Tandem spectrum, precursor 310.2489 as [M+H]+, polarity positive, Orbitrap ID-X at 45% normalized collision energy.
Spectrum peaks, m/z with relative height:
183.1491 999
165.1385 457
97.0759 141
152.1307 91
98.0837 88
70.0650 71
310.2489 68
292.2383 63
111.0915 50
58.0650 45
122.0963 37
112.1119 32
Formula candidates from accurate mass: C17H31N3O2 (0.0 ppm), C12H32ClN7 (+2.8 ppm), C14H32FN3O3 (-3.7 ppm); 5 CHNOPSFCl formulas within 5 ppm. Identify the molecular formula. C17H31N3O2. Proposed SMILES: O=C(CN1CCN(CC(O)C2CC2)CC1)N1CCCCCC1.
